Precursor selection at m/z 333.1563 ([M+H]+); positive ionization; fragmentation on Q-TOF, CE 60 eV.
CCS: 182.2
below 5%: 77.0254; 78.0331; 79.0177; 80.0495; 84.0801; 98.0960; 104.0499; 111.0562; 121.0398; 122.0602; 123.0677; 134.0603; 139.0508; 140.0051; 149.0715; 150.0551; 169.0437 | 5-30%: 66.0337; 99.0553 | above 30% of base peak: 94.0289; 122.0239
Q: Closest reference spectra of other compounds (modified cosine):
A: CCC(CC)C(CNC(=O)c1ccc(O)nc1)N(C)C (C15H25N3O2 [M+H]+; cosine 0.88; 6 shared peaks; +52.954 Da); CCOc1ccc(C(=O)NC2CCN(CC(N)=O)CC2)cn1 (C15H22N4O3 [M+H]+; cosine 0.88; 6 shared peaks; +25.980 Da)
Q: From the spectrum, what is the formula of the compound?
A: C16H20N4O4
Q: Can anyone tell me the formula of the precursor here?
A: C16H21N4O4+
Q: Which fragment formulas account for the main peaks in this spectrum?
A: 122.0239 C6H4NO2+; 94.0289 C5H4NO+; 66.0337 C4H4N+
Q: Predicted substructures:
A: amide, pyridine, pyrazole
Q: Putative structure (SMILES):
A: c1cc(C(=O)NC2COCC2Oc2cnn(C)c2)cnc1OCC
